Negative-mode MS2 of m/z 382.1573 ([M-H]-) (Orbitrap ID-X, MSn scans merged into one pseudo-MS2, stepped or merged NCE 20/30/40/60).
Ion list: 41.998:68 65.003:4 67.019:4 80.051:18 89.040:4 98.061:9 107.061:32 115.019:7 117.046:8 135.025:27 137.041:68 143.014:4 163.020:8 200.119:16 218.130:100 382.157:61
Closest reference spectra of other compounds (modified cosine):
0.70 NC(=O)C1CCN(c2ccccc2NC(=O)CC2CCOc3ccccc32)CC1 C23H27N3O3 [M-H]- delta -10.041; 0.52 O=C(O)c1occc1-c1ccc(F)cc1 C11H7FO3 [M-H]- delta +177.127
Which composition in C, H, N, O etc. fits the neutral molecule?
C21H22FN3O3
Q: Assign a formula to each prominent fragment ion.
218.130 C12H16N3O-; 137.041 C8H6FO-; 41.998 CNO-
Which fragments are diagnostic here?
41.998 = cyanate
Any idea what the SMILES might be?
NC(=O)C1CCN(c2ccccc2NC(=O)C2Cc3cc(F)ccc3O2)CC1
